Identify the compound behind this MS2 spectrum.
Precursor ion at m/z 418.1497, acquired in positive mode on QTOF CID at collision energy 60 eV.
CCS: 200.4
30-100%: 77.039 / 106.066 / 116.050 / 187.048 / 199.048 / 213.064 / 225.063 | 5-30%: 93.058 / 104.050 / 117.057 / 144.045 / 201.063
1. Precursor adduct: [M+H]+
2. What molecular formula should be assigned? C20H18F3N5O2
3. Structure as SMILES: O=C(Nc1cc(C(F)(F)F)ccc1N1CCOCC1)c1cn(-c2ccccc2)nn1
